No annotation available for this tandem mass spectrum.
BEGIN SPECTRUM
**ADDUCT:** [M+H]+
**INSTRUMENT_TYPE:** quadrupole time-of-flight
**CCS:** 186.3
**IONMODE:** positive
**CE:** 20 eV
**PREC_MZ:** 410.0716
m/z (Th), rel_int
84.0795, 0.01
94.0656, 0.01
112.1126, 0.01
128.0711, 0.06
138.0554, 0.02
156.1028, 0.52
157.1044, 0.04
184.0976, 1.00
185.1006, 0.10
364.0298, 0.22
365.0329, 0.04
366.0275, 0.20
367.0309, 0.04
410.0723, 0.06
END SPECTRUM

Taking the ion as [M+H]+, the neutral mass is 410.0716 - 1.0073 = 409.0643 Da.
Elemental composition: C17H20BrN3O4, +1.5 ppm, RDBE 9.
Main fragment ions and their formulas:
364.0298 C15H15BrN3O3+, loss of ethanol (C2H6O)
184.0976 C9H14NO3+, loss of C8H7BrN2O
156.1028 C8H14NO2+, loss of C9H7BrN2O2
128.0711 C6H10NO2+, loss of C11H11BrN2O2
Give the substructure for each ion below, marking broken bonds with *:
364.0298 *C(=O)N1CCCC(C(=O)N2CC(=O)Nc3cc(Br)ccc32)C1
184.0976 *C(=O)C1CCCN(C(=O)OCC)C1
156.1028 *C1CCCN(C(=O)OCC)C1
With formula C17H20BrN3O4, the structure that explains the spectrum is CCOC(=O)N1CCCC(C(=O)N2CC(=O)Nc3cc(Br)ccc32)C1.
